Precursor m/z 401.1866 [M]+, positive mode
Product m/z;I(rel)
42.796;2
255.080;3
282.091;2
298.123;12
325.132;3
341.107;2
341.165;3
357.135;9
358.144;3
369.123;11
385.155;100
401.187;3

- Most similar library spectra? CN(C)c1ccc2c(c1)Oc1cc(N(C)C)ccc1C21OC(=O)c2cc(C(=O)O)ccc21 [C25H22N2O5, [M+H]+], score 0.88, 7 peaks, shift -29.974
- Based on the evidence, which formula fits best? C25H25N2O3+
- Assign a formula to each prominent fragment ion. 385.155 C24H21N2O3+; 358.144 C23H20NO3+; 357.135 C23H19NO3+; 298.123 C21H16NO+
- Suggested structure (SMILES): c1cccc(-c2c3ccc(=[N+](C)C)cc-3oc3cc(N(C)C)ccc23)c1C(=O)OC
- Name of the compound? TMRM
- Which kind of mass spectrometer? Orbitrap ID-X
- Which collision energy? NCE 75%
